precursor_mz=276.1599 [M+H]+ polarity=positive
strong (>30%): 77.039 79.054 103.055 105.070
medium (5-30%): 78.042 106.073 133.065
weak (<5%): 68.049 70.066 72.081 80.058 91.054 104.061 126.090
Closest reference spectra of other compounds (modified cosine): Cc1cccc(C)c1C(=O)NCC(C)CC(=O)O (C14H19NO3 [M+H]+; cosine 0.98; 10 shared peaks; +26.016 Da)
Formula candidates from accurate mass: C16H21NO3 (+1.7 ppm), C14H18FN5 (-7.3 ppm), C9H18FN7O2 (+7.4 ppm); 9 CHNOPSFCl formulas within 10 ppm
Top-ranked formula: C16H21NO3
What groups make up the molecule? ester, lactam, benzene ring
Structural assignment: CCN1CC(COC(=O)c2cccc(C)c2C)CC1=O
Instrument: Bruker timsTOF Pro 2
Which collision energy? 60 eV
Collision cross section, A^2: 164.6
